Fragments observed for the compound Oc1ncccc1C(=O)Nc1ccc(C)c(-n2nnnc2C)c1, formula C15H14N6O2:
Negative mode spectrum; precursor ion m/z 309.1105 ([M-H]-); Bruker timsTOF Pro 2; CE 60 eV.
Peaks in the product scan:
94.0299   43 C5H4NO- | 119.0248   56 C6H3N2O- | 119.0614   30 | 143.0623   10 | 144.0566   32 C8H6N3- |
145.0647   100 | 158.0725   27 C9H8N3- | 159.0806   31 | 160.0877   60 | 170.0719   13 |
186.0681   9 | 221.0813   9
Collision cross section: 173.9
